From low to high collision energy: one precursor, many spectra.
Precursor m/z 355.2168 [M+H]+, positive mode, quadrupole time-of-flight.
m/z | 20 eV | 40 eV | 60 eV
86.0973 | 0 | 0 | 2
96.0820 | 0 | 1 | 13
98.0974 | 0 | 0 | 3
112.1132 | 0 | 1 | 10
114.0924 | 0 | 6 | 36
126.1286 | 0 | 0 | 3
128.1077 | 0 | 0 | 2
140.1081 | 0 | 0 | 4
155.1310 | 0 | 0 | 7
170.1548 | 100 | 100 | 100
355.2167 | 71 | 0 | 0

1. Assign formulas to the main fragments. 170.1548 C10H20NO+; 114.0924 C6H12NO+; 96.0820 C6H10N+
2. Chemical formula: C17H30N4O2S
3. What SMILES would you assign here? CC1CN(C(C(=O)Nc2nnc(C(C)(C)C)s2)C(C)C)CC(C)O1
4. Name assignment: N-(5-tert-butyl-1,3,4-thiadiazol-2-yl)-2-(2,6-dimethylmorpholin-4-yl)-3-methylbutanamide
